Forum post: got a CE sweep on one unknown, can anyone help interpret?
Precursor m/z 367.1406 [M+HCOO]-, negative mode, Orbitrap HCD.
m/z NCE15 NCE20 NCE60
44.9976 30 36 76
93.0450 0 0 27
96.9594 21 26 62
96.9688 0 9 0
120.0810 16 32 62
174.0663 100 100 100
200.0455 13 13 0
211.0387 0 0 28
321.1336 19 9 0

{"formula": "C18H18N4O2", "smiles": "n12ccccc1nc(C)c(NC(=O)Nc1cccc(C)c1C)c2=O"}
